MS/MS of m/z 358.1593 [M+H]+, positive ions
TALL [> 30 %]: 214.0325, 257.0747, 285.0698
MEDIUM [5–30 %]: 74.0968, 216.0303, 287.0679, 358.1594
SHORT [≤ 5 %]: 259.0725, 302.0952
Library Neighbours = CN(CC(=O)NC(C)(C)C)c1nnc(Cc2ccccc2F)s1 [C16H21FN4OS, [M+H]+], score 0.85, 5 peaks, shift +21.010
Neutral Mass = 357.1511
Formula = C19H23N3O2S
Precursor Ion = C19H24N3O2S+
Smiles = c1cccnc1Sc1ccc(C(=O)NC(C)C(=O)NC(C)(C)C)cc1
Instrument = Bruker timsTOF Pro 2
Collision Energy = 20 eV
Ccs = 181.7
